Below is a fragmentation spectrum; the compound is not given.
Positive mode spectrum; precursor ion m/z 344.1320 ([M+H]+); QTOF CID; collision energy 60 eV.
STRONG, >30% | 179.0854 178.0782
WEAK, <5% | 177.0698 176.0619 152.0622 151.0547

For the [M+H]+ case the neutral comes to 344.1320 - 1.0073 = 343.1247 Da.
Of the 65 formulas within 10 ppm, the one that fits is C19H21NO3S (+1.5 ppm, RDBE 10).
Breaking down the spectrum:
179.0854 C14H11+, loss of C5H11NO3S
178.0782 C14H10+, loss of C5H12NO3S
177.0698 C14H9+, loss of C5H13NO3S
For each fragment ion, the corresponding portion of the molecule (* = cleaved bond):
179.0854 *Cc1ccccc1-c1ccccc1C*
178.0782 *Cc1ccccc1-c1ccccc1C*
177.0698 *Cc1ccccc1-c1ccccc1C*
The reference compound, CCCS(=O)(=O)CC(=O)N1Cc2ccccc2-c2ccccc2C1, has the formula C19H21NO3S.
